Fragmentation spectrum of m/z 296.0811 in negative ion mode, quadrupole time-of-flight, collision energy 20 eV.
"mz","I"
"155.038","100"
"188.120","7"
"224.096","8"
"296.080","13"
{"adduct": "[M-H]-", "formula": "C13H16ClN3O3", "fragments": "224.096 C11H15ClN3-; 188.120 C11H14N3-; 155.038 C7H8ClN2-", "smiles": "c1(C(=O)N2CCCC2C(=O)O)nc(C(C)C)ncc1Cl"}
